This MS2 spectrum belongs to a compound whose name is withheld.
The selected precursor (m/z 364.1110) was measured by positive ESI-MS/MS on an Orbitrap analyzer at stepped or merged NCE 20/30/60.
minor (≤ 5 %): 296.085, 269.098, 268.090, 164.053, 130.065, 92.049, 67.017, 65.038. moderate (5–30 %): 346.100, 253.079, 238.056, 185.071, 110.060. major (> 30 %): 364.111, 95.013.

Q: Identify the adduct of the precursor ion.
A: [M+H]+
Q: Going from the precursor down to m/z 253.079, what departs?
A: C5H5NO2
Q: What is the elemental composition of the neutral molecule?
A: C20H17N3O2S
Q: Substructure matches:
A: amide, benzene ring, pyridine, furan, thiazole
Q: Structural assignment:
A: c1cc(CC)cc2sc(N(Cc3ccccn3)C(=O)c3ccco3)nc12
